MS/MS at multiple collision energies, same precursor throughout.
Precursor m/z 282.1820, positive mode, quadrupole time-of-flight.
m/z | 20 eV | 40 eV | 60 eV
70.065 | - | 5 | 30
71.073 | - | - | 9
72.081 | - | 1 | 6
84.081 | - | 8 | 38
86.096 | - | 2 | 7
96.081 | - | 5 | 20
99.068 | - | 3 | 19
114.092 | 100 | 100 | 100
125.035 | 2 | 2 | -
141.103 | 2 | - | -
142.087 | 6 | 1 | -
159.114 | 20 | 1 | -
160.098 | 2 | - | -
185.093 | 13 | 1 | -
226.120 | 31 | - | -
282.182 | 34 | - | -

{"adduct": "[M+H]+", "fragments": "226.120 C10H16N3O3+, 159.114 C7H15N2O2+, 114.092 C6H12NO+, 99.068 C5H9NO+, 96.081 C6H10N+, 84.081 C5H10N+, 70.065 C4H8N+", "formula": "C14H23N3O3", "smiles": "CC1CN(CC(=O)Nc2cc(C(C)(C)C)no2)CCO1", "name": "N-(3-tert-butyl-1,2-oxazol-5-yl)-2-(2-methylmorpholin-4-yl)acetamide"}
